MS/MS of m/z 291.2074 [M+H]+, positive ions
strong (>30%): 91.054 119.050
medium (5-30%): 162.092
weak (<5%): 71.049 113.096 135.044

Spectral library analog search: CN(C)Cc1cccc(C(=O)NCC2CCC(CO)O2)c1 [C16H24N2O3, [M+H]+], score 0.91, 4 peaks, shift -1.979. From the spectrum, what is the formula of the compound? C17H26N2O2. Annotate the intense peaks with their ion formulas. 162.092 C10H12NO+, 119.050 C8H7O+, 91.054 C7H7+. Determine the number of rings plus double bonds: 6. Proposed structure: CCC(NCc1cccc(C(=O)N(C)C)c1)C1CCCO1. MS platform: Bruker timsTOF Pro 2. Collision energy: 40 eV. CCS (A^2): 174.7.
